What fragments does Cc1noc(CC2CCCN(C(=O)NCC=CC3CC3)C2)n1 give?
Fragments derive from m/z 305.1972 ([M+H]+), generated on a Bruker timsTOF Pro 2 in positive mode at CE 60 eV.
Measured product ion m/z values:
over 30%:
77.039 [C6H5+] 79.055 [C6H7+] 81.070 [C6H9+]
5 to 30%:
80.050 [C5H6N+] 83.024 [C3H3N2O+] 94.066 [C6H8N+] 96.069 [C5H8N2+] 96.081 [C6H10N+] 108.081 [C7H10N+] 109.077 [C6H9N2+]
up to 5%:
67.055 [C5H7+] 70.066 [C4H8N+] 81.034 [C5H5O+] 82.065 [C5H8N+] 93.058 [C6H7N+] 95.060 [C5H7N2+] 96.045 [C5H6NO+] 109.065 [C7H9O+] 124.076 [C7H10NO+] 126.091 [C7H12NO+]
CCS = 178.9
